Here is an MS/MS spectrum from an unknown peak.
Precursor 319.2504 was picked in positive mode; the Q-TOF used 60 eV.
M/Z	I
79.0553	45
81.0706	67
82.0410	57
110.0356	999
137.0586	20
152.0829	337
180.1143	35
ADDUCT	[M+H]+
NEUTRAL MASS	318.2420
PRECURSOR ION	C18H31N4O+
FORMULA	C18H30N4O
RDBE	6
GROUPS	urea, pyrazole
SMILES	CC1=CCCN(C(=O)Nc2cnn(CCC(C)C)c2C(C)C)C1
